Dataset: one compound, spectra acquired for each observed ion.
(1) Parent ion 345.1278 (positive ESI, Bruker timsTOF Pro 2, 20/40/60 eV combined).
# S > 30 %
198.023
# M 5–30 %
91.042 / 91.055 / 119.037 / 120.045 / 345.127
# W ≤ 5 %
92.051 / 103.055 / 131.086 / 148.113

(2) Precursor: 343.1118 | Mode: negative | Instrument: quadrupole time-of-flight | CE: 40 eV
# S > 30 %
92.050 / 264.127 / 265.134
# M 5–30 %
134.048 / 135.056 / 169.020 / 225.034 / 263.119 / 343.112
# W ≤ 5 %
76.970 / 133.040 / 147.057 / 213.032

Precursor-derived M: 344.1205 from 345.1278 as [M+H]+; 344.1191 from 343.1118 as [M-H]-.
formula	C18H20N2O3S
fragments	from the [M+H]+ precursor, 198.023 C8H8NO3S+; 120.045 C7H6NO+; 119.037 C7H5NO+; 91.055 C7H7+; 91.042 C6H5N+
smiles	CS(=O)(=O)Nc1ccc(C(=O)NCC2(c3ccccc3)CC2)cc1
